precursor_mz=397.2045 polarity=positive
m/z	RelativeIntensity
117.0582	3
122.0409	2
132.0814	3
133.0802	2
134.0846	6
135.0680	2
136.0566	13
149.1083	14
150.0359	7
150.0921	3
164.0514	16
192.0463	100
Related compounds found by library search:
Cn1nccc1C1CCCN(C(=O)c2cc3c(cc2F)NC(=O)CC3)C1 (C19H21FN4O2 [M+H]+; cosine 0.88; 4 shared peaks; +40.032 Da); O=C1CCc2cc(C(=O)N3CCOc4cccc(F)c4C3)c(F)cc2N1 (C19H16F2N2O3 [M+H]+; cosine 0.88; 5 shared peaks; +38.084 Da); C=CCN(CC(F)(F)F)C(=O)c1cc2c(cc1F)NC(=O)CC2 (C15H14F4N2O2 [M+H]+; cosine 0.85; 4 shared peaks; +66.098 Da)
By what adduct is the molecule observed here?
[M+H]+
Proposed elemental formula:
C22H25FN4O2
Report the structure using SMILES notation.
Cc1cc(NC(=O)c2cc3c(cc2F)NC(=O)CC3)cc(N2CCN(C)CC2)c1
Instrument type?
Bruker timsTOF Pro 2
Energy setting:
60 eV
Collision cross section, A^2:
205.0
